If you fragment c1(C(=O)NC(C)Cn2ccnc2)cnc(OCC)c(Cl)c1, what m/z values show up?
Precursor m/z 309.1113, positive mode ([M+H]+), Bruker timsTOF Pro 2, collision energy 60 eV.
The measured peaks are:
(69.045 : 26)
(72.984 : 502)
(99.995 : 161)
(100.979 : 24)
(127.990 : 660)
(155.001 : 29)
(155.985 : 1000)
(213.044 : 22)
CCS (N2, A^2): 179.5
